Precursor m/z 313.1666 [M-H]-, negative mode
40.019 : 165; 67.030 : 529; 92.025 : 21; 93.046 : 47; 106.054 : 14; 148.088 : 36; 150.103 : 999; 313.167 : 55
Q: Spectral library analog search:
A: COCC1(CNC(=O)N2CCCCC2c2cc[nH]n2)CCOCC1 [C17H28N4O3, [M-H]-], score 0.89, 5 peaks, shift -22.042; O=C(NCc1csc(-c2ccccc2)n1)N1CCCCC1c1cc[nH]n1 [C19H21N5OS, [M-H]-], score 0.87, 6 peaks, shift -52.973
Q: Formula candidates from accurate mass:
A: C17H30OS2 (+0.2 ppm), C13H27FO7 (-0.7 ppm), C17H22N4O2 (-1.3 ppm), C12H23ClN8 (+1.5 ppm), C12H22F4N4O (+2.9 ppm); 16 CHNOPSFCl formulas within 5 ppm
Q: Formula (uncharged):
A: C17H22N4O2
Q: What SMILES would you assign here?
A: N(C(=O)N1CCCCC1c1ccn[nH]1)c1cccc(COC)c1
Q: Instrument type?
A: Orbitrap ID-X, MSn scans merged into one pseudo-MS2
Q: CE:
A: merged NCE 15/20/40/60
